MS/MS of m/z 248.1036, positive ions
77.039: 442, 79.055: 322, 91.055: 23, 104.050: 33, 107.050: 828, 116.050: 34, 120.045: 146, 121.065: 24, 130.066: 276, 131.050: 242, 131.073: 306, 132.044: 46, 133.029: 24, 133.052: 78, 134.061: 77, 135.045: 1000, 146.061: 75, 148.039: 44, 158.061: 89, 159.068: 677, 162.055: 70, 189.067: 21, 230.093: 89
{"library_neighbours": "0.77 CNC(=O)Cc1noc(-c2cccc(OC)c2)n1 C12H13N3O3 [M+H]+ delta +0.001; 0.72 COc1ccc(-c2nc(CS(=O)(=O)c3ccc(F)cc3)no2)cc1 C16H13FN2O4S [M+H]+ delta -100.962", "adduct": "[M+H]+", "formula": "C12H13N3O3", "fragments": "230.093 C12H12N3O2+, 158.061 C10H8NO+, 107.050 C7H7O+, 79.055 C6H7+, 77.039 C6H5+", "neutral_losses": "H2O (water) to 230.093", "diagnostic_ions": "77.039 = phenyl", "groups": "amide, phenol, benzene ring", "smiles": "CNC(=O)Cc1noc(-c2cccc(O)c2C)n1", "name": "2-[5-(3-hydroxy-2-methylphenyl)-1,2,4-oxadiazol-3-yl]-N-methylacetamide", "instrument": "Bruker timsTOF Pro 2", "collision_energy": "40 eV", "ccs": "153.6"}
